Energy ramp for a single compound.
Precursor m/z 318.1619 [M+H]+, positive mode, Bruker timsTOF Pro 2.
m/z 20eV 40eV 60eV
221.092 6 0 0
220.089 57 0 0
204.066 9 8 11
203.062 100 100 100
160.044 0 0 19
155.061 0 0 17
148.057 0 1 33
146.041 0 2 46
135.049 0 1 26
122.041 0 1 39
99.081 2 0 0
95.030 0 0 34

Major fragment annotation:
220.089 C11H11FN3O+, 203.062 C11H8FN2O+, 160.044 C9H5FN2+, 146.041 C9H5FN+, 95.030 C6H4F+
Which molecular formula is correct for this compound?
C17H20FN3O2
Suggested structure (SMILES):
c1cc(-n2cc(C)c(C(=O)NC3(C)CCOCC3)n2)ccc1F
